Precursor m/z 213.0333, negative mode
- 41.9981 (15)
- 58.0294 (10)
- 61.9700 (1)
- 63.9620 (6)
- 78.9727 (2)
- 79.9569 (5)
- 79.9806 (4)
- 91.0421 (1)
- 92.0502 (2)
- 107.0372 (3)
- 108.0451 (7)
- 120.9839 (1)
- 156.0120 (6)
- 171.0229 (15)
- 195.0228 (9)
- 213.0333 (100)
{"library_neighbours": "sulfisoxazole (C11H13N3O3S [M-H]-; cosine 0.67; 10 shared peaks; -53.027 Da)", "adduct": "[M-H]-", "formula": "C8H10N2O3S", "name": "sulfacetamide", "smiles": "O=C(C)NS(=O)(=O)c1ccc(N)cc1", "instrument": "Orbitrap ID-X", "collision_energy": "stepped or merged NCE 20/45/60"}
